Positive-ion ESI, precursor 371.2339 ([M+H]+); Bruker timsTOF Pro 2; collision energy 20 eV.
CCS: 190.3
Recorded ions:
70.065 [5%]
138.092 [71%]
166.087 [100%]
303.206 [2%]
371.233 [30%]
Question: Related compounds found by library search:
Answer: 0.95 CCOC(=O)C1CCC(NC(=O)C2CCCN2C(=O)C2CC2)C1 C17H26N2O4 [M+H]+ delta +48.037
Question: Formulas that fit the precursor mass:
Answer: C13H32FN6O3P (+2.3 ppm), C22H30N2O3 (+2.6 ppm), C14H34N4O5S (+4.4 ppm), C18H34F3O2P (+4.8 ppm); 43 CHNOPSFCl formulas within 10 ppm
Question: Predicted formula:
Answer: C22H30N2O3
Question: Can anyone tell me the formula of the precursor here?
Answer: C22H31N2O3+
Question: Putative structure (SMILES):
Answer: Cc1ccccc1C1(CNC(=O)C2CCCN2C(=O)C2CC2)CCOCC1
